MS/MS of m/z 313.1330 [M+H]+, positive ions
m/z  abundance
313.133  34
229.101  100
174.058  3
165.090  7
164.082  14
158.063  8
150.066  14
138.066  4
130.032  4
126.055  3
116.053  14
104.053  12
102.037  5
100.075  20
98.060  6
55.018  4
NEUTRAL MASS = 312.1256
FORMULA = C13H20N4O3S
FRAGMENTS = 229.101 C10H17N2O2S+; 164.082 C8H10N3O+; 150.066 C7H8N3O+; 116.053 C5H10NS+; 100.075 C5H10NO+
DIAGNOSTIC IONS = 100.075 = methylene-morpholinium
SMILES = Cc1nnc(CN2CCOC(C(=O)N3CCSCC3)C2)o1
INSTRUMENT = Orbitrap ID-X
COLLISION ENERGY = stepped or merged NCE 20/30/45/60
